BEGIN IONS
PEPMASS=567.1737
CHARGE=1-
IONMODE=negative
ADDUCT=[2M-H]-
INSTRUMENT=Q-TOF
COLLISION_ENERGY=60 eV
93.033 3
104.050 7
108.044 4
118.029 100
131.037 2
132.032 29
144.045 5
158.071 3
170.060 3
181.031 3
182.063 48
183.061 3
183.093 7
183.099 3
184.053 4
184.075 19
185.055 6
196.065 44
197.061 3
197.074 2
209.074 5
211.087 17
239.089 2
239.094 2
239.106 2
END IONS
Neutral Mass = 284.0909
Formula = C14H12N4O3
Name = 3-(1,3-benzoxazol-2-yl)-4-(1-methyl-1H-1,2,3-triazol-5-yl)but-3-enoic acid
Smiles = Cn1nncc1C=C(CC(=O)O)c1nc2ccccc2o1
